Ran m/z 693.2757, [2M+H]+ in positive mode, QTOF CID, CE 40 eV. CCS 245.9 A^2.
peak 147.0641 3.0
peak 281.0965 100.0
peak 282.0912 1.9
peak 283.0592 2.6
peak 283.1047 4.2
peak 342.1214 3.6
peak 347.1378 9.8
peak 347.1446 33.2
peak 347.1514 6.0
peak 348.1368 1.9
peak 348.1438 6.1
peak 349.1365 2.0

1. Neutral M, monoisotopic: 346.1351
2. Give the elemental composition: C18H22N2O3S
3. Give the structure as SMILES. C12C=CC(C1)C(C(=O)Nc1ccc(C)c(N3CCCS3(=O)=O)c1)C2
